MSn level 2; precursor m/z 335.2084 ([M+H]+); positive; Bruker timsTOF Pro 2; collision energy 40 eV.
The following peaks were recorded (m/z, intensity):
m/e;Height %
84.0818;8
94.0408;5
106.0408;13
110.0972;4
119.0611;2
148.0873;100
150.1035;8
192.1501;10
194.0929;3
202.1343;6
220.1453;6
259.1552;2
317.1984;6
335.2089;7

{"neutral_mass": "334.2005", "precursor_ion": "C17H27N4O3+", "fragments": "192.1501 C11H18N3+; 150.1035 C8H12N3+; 148.0873 C8H10N3+; 106.0408 C5H4N3+; 84.0818 C5H10N+", "formula": "C17H26N4O3", "rdbe": "7", "groups": "amide, methoxy, aniline nitrogen, morpholine, pyrrolidine, pyrimidine", "smiles": "COCC1CN(C(=O)c2ccnc(N3CCCC3)n2)CC(C)(C)O1", "name": "6-(methoxymethyl)-2,2-dimethyl-4-[2-(pyrrolidin-1-yl)pyrimidine-4-carbonyl]morpholine"}
